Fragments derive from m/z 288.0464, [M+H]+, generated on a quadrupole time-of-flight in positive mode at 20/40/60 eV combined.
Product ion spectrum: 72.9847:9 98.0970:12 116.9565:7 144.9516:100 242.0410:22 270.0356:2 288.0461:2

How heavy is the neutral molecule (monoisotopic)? 287.0383
Assign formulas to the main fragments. 242.0410 C11H13ClNOS+; 144.9516 C5H2ClOS+; 116.9565 C4H2ClS+; 98.0970 C6H12N+
The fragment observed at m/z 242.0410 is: C11H13ClNOS+
Detected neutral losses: CH2O2 (formic acid (or H2O + CO)) to 242.0410
Top-ranked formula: C12H14ClNO3S
Unsaturation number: 6
Proposed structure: CC1CCCN(C(=O)c2ccc(Cl)s2)C1C(=O)O
